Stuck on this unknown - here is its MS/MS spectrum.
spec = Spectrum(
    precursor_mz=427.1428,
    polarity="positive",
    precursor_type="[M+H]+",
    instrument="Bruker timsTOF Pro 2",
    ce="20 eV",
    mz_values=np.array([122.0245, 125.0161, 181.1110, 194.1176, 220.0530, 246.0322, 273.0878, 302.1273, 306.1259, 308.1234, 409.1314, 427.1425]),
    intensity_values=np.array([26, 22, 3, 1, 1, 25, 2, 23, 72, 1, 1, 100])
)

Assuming [M+H]+, what neutral mass results? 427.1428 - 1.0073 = 426.1355 Da.
229 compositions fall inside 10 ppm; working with C23H23ClN2O4 (+2.1 ppm; RDBE 13).
Reading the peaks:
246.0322 C13H9ClNO2+, loss of C10H15NO2
125.0161 C7H6Cl+, loss of C16H18N2O4; chlorobenzyl
122.0245 C6H4NO2+, loss of C17H20ClNO2
Structural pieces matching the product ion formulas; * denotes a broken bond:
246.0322 *C(=O)c1ccc(=O)n(Cc2ccccc2Cl)c1
125.0161 *Cc1ccccc1Cl
122.0245 *C(=O)c1ccc(=O)n(*)c1
The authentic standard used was 1-[(2-chlorophenyl)methyl]-N-(2,5-diethoxyphenyl)-6-oxo-1,6-dihydropyridine-3-carboxamide, C23H23ClN2O4, SMILES CCOc1ccc(OCC)c(NC(=O)c2ccc(=O)n(Cc3ccccc3Cl)c2)c1.
